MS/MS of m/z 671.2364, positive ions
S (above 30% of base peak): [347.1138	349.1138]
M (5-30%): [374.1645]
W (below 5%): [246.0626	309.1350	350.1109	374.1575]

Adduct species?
[2M+Na]+
Based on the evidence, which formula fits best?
C16H21ClN2O3
Which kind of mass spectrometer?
Bruker timsTOF Pro 2
Energy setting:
20/40/60 eV combined
Collision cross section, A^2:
261.9
